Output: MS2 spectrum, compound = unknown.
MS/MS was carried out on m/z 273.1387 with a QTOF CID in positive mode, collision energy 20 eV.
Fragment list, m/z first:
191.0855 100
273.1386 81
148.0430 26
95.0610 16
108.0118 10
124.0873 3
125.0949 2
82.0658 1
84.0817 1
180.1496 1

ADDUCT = [M+H]+
NEUTRAL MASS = 272.1307
FORMULA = C11H20N4O2S
RDBE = 4
NAME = N,3-dimethyl-N-[(1-methyl-1H-pyrazol-4-yl)methyl]pyrrolidine-1-sulfonamide
SMILES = CC1CCN(S(=O)(=O)N(C)Cc2cnn(C)c2)C1
